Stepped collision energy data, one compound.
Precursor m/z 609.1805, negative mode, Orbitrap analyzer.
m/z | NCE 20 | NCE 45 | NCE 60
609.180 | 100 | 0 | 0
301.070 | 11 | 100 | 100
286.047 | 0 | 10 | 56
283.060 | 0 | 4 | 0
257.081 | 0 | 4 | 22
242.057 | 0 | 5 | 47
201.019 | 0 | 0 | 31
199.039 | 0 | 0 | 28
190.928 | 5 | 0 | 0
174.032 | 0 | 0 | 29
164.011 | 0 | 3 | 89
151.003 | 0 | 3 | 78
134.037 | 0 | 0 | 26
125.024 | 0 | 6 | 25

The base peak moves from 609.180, C28H33O15-, at the lowest energy to 301.070, C16H13O6-, at the highest.
Selected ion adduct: [M-H]-. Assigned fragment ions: 301.070 C16H13O6-, 286.047 C15H10O6-, 257.081 C15H13O4-, 242.057 C14H10O4-, 201.019 C11H5O4-, 174.032 C10H6O3-, 164.011 C8H4O4-, 151.003 C7H3O4-. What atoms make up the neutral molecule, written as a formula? C28H34O15. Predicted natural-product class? Shikimates and Phenylpropanoids / Flavonoids. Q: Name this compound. Neohesperidin. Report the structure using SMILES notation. COc1ccc(C2CC(=O)c3c(O)cc(OC4OC(CO)C(O)C(O)C4OC4OC(C)C(O)C(O)C4O)cc3O2)cc1O.
